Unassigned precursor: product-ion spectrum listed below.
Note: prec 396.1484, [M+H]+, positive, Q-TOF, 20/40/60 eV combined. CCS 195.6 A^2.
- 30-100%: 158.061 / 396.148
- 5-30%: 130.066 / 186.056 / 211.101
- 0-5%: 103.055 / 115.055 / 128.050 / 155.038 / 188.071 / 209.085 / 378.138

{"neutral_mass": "395.1401", "precursor_ion": "C22H23ClN3O2+", "fragments": "211.101 C11H16ClN2+; 186.056 C11H8NO2+; 158.061 C10H8NO+", "formula": "C22H22ClN3O2", "rdbe": "13", "groups": "amide; aniline nitrogen; benzene ring; pyridine; piperidine; aryl chloride", "smiles": "O=C(Cc1cc2ccccc2[nH]c1=O)Nc1cc(Cl)ccc1N1CCCCC1", "name": "N-[5-chloro-2-(piperidin-1-yl)phenyl]-2-(2-oxo-1,2-dihydroquinolin-3-yl)acetamide"}
